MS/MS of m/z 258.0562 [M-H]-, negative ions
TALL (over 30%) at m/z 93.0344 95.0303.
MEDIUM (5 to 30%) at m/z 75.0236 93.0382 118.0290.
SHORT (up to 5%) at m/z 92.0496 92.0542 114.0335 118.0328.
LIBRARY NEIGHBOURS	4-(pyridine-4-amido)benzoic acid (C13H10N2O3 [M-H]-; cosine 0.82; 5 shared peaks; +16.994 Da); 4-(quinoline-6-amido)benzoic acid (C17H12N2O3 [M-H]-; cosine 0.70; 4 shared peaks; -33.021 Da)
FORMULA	C14H10FNO3
GROUPS	carboxylic acid; amide; benzene ring; aryl fluoride
SMILES	O=C(O)c1ccc(NC(=O)c2ccc(F)cc2)cc1
NAME	4-(4-fluorobenzamido)benzoic acid
INSTRUMENT	Bruker timsTOF Pro 2
COLLISION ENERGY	60 eV
CCS	154.7
